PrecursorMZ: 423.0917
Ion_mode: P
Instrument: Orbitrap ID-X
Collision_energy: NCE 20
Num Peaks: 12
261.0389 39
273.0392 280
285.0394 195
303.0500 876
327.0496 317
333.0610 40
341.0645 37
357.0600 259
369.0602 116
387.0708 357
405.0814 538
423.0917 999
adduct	[M+H]+
candidate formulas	C19H18O11 (-1.2 ppm), C13H19N4O10P (+1.3 ppm), C16H24ClN2O5PS (+2.9 ppm), C22H16FN2O4P (+3.0 ppm), C12H24ClFN4O5S2 (-3.9 ppm); 137 CHNOPSFCl formulas within 5 ppm
formula	C19H18O11
neutral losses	H2O (water) to 405.0814, H4O2 (two waters) to 387.0708
class	Benzopyrans / 1-benzopyrans
np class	Shikimates and Phenylpropanoids; Xanthones
name	Isomangiferin
smiles	O=c1c2cc(O)c(O)cc2oc2c(C3OC(CO)C(O)C(O)C3O)c(O)cc(O)c12
reported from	Iris domestica, Mangifera indica, Hypericum sikokumontanum, Hypericum maculatum, among others
